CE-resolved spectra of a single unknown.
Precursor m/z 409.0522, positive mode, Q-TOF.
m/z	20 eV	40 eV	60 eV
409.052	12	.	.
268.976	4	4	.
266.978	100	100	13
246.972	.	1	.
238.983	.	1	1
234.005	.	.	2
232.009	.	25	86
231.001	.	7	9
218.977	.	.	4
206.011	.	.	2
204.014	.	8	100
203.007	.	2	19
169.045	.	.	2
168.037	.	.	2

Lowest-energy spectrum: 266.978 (C13H6Cl2FO+) on top. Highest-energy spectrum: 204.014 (C12H6ClF+) on top.
{"adduct": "[M+H]+", "formula": "C19H15Cl2FN2O3", "smiles": "c1cc(C(=O)NCCN2C(=O)CCC2=O)c(-c2ccc(Cl)c(Cl)c2)cc1F"}
